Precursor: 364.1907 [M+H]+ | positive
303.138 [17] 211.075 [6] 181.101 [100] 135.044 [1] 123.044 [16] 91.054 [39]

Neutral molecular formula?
C23H25NO3
Structural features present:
alcohol, secondary amine, benzene ring
Structure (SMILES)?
OCCNCc1ccc(OCc2ccccc2)c(OCc2ccccc2)c1
What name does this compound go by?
2-((3,4-Bis(benzyloxy)benzyl)amino)ethan-1-ol
Instrument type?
Orbitrap ID-X
Energy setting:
NCE 15%
